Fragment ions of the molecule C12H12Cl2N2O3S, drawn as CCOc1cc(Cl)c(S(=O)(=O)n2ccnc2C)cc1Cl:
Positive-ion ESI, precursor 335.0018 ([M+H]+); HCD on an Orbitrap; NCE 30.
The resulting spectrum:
0-5%	192.945,188.962,125.015
5-30%	204.982,188.987,178.966,335.002,216.993,224.918
30-100%	252.949,176.950,206.997
